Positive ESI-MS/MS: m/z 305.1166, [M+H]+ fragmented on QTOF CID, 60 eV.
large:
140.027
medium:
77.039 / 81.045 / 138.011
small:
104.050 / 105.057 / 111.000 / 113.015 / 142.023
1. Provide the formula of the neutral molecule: C15H17ClN4O
2. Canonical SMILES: CN(Cc1c[nH]cn1)C1CCN(c2ccccc2Cl)C1=O
